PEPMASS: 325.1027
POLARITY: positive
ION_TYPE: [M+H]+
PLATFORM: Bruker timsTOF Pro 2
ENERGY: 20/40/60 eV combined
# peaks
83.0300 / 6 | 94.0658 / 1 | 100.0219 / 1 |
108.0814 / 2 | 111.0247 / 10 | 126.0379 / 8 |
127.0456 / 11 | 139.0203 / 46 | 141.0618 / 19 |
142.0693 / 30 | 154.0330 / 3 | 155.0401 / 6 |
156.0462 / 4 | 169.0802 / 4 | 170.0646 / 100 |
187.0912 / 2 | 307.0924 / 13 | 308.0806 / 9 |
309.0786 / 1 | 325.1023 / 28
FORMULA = C15H17FN2O3S
PRECURSOR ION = C15H18FN2O3S+
RDBE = 8
SMILES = CC(C)c1nc(C(CO)NC(=O)c2ccc(O)c(F)c2)cs1
NAME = 3-fluoro-4-hydroxy-N-{2-hydroxy-1-[2-(propan-2-yl)-1,3-thiazol-4-yl]ethyl}benzamide
